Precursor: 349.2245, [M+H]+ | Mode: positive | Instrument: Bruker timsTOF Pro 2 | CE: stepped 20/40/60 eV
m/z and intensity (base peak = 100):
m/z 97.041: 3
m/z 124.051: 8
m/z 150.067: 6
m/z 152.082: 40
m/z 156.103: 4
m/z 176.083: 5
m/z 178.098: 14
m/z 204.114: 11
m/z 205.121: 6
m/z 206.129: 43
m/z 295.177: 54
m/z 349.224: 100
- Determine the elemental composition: C18H28N4O3
- Compound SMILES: C1CC(NC(=O)C(C)OCC2CC2)CCN1c1nccn(CC)c1=O
